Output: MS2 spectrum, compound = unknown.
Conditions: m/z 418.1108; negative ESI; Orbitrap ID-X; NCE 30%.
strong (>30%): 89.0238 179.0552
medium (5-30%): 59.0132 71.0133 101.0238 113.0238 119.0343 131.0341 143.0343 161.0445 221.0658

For [M+Cl]- the neutral molecule weighs 418.1108 - 34.9694 = 383.1414.
Note: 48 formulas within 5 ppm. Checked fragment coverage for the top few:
C15H26FNO7S 0.0 ppm, 100%
C13H20F3N5O5 -0.7 ppm, 100%
C14H24F2N3O5P -2.0 ppm, 100%
C18H25NO6S +3.0 ppm, 95%
C14H25NO11 -3.6 ppm, 100%
Parsimony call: C14H25NO11 (-3.6 ppm, RDBE 3) beats C13H20F3N5O5, which covers the fragments equally but needs more heteroatom kinds.
Fragment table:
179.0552 C6H11O6-, loss of C8H14ClNO5
161.0445 C6H9O5-, loss of C8H16ClNO6
119.0343 C4H7O4-, loss of C10H18ClNO7
89.0238 C3H5O3-, loss of C11H20ClNO8
59.0132 C2H3O2-, loss of C12H22ClNO9; acetate or sugar cross-ring ion
Matched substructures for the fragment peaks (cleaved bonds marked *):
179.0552 *OC1OC(CO)C(O)C(O)C1O
161.0445 *C1OC(CO)C(O)C(O)C1O
119.0343 *OC(CO)C(O)C(*)O
Q: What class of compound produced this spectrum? Organic oxygen compounds > Organooxygen compounds
Conclusion: N-acetyllactosamine, C14H25NO11, CC(=O)NC1C(O)OC(CO)C(OC2OC(CO)C(O)C(O)C2O)C1O.
